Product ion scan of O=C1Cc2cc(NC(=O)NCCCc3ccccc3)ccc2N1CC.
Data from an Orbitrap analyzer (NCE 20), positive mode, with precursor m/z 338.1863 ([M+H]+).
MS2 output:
LOW ABUNDANCE (<5%): 119.0852. LESS ABUNDANT (5-30%): 91.0540; 177.1019. ABUNDANT (>30%): 136.1118; 338.1856.
